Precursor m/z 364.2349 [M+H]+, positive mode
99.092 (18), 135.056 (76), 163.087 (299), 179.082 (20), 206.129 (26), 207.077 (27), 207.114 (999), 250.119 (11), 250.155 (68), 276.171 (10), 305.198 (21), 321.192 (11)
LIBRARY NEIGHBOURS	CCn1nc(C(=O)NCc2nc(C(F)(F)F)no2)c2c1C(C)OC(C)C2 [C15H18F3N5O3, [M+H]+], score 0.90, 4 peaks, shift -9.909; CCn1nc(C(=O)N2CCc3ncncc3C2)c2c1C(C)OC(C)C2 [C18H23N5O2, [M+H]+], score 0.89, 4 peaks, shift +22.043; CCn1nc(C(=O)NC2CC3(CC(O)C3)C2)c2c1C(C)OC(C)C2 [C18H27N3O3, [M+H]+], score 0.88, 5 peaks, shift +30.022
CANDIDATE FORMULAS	C18H29N5O3 (+1.6 ppm), C16H31F2N5S (+2.2 ppm), C13H29F4N5O2 (+5.2 ppm), C18H29F4N3 (-5.9 ppm); 19 CHNOPSFCl formulas within 10 ppm
FORMULA	C18H29N5O3
PRECURSOR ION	C18H30N5O3+
FRAGMENTS	250.155 C13H20N3O2+, 207.114 C11H15N2O2+, 163.087 C9H11N2O+, 135.056 C7H7N2O+
RDBE	7
SMILES	CCn1nc(C(=O)N2CCN(CC(=O)NC)CC2)c2c1C(C)OC(C)C2
INSTRUMENT	Bruker timsTOF Pro 2
COLLISION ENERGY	40 eV
CCS	197.0
